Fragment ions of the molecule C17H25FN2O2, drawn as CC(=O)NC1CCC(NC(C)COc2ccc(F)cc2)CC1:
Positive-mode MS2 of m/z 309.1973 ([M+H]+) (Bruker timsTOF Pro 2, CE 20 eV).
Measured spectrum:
strong (>30%): 140.1076 [C8H14NO+]
medium (5-30%): 309.1978 [C17H26FN2O2+] 170.0986 [C9H13FNO+] 98.0967 [C6H12N+] 81.0703 [C6H9+]
Ion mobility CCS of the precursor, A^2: 184.1
